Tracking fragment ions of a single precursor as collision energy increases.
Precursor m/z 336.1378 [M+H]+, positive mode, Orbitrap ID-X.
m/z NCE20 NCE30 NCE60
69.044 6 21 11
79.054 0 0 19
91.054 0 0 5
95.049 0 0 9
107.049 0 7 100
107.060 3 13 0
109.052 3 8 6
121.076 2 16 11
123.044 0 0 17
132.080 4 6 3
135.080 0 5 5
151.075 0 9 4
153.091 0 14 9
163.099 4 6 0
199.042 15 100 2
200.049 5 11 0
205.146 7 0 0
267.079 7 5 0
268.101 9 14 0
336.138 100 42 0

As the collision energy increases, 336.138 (C16H22N3O3S+) gives way to 107.049 (C7H7O+) as the dominant ion.
FRAGMENTS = 268.101 C13H18NO3S+, 200.049 C7H10N3O2S+, 199.042 C9H11O3S+, 121.076 C7H9N2+, 107.060 C6H7N2+, 107.049 C7H7O+, 79.054 C6H7+, 69.044 C3H5N2+
FORMULA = C16H21N3O3S
SMILES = CCOc1ccc(S(=O)(=O)N2CCCC2c2ncc[nH]2)c(C)c1
